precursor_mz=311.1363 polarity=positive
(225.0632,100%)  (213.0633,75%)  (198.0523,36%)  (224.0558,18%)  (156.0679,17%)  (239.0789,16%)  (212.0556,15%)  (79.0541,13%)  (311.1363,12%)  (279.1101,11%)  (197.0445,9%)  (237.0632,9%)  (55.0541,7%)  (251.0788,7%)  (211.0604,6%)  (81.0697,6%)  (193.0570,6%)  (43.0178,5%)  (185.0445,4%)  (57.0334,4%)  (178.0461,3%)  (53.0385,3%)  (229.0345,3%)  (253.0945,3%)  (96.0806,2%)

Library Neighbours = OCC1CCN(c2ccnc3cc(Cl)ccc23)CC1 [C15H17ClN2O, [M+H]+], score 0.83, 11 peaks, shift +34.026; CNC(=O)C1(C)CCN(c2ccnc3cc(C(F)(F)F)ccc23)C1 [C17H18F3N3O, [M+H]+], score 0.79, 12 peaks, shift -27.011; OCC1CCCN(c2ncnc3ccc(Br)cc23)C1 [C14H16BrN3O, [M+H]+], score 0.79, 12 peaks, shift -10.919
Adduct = [M+H]+
Formula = C16H17F3N2O
Fragments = 239.0789 C12H10F3N2+; 225.0632 C11H8F3N2+; 224.0558 C11H7F3N2+; 213.0633 C10H8F3N2+; 212.0556 C10H7F3N2+; 198.0523 C10H7F3N+; 156.0679 C10H8N2+; 79.0541 C6H7+
Name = {1-[7-(trifluoromethyl)quinolin-4-yl]piperidin-3-yl}methanol
Smiles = OCC1CCCN(c2ccnc3cc(C(F)(F)F)ccc23)C1
Instrument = Orbitrap ID-X
Collision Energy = NCE 75%
